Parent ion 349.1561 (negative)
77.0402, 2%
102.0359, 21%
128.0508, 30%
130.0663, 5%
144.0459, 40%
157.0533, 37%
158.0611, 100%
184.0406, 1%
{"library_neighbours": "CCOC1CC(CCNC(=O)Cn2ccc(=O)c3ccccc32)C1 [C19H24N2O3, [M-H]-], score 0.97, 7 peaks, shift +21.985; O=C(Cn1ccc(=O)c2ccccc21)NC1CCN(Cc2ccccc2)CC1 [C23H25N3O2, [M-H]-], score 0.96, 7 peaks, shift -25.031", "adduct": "[M-H]-", "formula": "C21H22N2O3", "fragments": "158.0611 C10H8NO-, 157.0533 C10H7NO-, 144.0459 C9H6NO-", "smiles": "CCOc1ccc(C(C)NC(=O)Cn2ccc(=O)c3ccccc32)cc1", "instrument": "Bruker timsTOF Pro 2", "collision_energy": "40 eV", "ccs": "191.5"}
